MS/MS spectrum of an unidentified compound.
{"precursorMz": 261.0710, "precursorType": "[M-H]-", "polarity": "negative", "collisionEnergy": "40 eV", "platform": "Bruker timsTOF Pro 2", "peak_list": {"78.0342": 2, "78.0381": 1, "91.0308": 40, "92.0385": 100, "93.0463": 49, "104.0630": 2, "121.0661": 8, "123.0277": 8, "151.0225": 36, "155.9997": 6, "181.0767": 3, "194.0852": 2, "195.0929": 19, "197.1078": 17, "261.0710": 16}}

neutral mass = 262.0776
precursor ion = C13H13N2O2S-
fragments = 93.0463 C5H5N2-, 92.0385 C5H4N2-, 91.0308 C5H3N2-
formula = C13H14N2O2S
groups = sulfonamide, benzene ring, pyridine
smiles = Cc1ccc(S(=O)(=O)Nc2cccnc2)c(C)c1
